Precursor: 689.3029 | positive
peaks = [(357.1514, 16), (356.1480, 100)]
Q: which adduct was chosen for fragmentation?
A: [2M+Na]+
Q: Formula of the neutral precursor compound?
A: C18H23NO5
Q: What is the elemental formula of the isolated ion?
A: C36H46N2NaO10+
Q: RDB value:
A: 8
Q: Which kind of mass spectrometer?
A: Bruker timsTOF Pro 2
Q: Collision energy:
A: stepped 20/40/60 eV
Q: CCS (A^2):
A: 274.0
